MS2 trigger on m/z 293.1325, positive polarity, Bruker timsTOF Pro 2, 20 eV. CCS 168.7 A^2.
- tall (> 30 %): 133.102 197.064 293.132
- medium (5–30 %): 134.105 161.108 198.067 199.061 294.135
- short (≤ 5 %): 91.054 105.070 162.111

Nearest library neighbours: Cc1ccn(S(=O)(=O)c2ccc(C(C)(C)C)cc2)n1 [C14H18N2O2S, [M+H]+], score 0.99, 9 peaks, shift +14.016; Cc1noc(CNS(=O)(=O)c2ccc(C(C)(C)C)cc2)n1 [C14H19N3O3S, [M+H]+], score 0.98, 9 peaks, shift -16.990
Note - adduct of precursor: [M+H]+
Provide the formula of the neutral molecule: C15H20N2O2S
Predicted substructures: benzene ring; pyrazole
Structure, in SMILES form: Cc1cc(C)n(S(=O)(=O)c2ccc(C(C)(C)C)cc2)n1
